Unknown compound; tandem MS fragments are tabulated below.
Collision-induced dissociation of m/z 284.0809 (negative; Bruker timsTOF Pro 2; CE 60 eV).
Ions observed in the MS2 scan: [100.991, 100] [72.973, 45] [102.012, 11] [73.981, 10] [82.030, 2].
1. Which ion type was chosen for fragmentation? [M-H]-
2. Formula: C12H16ClN3O3
3. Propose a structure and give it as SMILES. CCn1ncc(Cl)c1C(=O)N(CC(=O)O)C1CCC1
